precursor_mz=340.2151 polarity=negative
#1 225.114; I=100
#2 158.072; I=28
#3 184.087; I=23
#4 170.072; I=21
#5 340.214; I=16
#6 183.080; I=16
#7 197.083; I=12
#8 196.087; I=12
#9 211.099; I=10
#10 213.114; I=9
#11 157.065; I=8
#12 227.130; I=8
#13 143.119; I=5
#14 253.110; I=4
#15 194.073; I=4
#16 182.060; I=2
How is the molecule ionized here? [M-H]-. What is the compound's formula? C19H27N5O. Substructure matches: amide, tertiary amine, benzene ring, pyrrolidine. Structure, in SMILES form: CCC(C)(C)NC(=O)CN1CCCC1c1nc(-c2ccccc2)n[nH]1. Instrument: Bruker timsTOF Pro 2. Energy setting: 40 eV. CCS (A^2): 188.3.
